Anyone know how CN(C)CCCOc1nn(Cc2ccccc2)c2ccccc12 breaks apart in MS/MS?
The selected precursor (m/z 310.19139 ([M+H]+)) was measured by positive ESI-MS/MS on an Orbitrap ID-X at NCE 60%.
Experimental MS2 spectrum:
质荷比        相对强度       归属
================================
58.06496   0.65       C3H8N+
86.09618   1.00       C5H12N+
91.05406   0.04       C7H7+
174.07907  0.02       C10H10N2O+
